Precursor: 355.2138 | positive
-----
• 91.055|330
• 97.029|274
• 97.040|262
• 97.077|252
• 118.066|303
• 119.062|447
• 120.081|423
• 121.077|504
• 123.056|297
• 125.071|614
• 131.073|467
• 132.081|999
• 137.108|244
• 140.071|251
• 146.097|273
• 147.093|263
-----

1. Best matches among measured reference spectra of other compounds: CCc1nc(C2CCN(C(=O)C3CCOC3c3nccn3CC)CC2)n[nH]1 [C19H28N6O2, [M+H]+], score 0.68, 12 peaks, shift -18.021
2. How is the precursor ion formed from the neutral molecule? [M+H]+
3. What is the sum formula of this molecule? C20H26N4O2
4. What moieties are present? amide; aniline nitrogen; benzene ring; imidazole
5. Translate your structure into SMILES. CCn1ccnc1C1OCCC1C(=O)N1CCN(C)c2ccccc2C1
6. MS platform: Bruker timsTOF Pro 2
7. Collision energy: 60 eV
8. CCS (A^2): 179.7
